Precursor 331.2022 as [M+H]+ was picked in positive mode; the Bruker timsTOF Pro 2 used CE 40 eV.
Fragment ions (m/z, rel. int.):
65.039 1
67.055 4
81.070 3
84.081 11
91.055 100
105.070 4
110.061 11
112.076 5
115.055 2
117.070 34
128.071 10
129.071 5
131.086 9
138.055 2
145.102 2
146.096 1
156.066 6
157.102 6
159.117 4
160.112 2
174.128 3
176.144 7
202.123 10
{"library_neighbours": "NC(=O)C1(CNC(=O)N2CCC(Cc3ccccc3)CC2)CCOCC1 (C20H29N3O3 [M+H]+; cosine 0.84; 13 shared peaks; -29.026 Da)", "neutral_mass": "330.1943", "formula": "C19H26N2O3", "precursor_ion": "C19H27N2O3+", "fragments": "117.070 C9H9+, 91.055 C7H7+, 84.081 C5H10N+", "groups": "carboxylic acid; urea; benzene ring; piperidine", "smiles": "O=C(O)C1CCN(C(=O)N2CCC(Cc3ccccc3)CC2)CC1"}
